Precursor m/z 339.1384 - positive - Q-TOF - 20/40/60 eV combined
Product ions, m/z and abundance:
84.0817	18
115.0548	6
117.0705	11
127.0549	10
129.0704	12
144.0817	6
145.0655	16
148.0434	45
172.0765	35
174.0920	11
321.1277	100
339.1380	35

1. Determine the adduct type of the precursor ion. [M+H]+
2. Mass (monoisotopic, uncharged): 338.1300
3. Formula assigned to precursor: C16H23N2O4S+
4. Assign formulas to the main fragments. 321.1277 C16H21N2O3S+; 172.0765 C11H10NO+; 148.0434 C5H10NO2S+; 145.0655 C10H9O+; 84.0817 C5H10N+
5. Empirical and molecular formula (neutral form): C16H22N2O4S
6. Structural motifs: carboxylic acid, sulfonamide, benzene ring, pyrrolidine
7. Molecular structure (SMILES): CC1CCN(S(=O)(=O)N2CC(C(=O)O)C(c3ccccc3)C2)C1
